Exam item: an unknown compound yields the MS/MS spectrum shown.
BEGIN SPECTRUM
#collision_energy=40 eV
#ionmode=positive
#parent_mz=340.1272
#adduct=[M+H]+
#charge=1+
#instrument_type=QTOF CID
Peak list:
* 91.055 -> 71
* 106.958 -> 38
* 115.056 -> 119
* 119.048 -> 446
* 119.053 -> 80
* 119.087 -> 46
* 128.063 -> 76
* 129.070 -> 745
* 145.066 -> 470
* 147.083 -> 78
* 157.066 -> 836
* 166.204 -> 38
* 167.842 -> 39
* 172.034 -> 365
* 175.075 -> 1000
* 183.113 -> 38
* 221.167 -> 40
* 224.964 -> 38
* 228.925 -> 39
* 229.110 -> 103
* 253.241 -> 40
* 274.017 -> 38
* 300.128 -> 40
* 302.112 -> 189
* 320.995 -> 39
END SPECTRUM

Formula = C16H16F3N3O2
Groups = amide, benzene ring, pyrazole, trifluoromethyl
Smiles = Cn1ncc(NC(=O)c2cccc(C3CCOC3)c2)c1C(F)(F)F
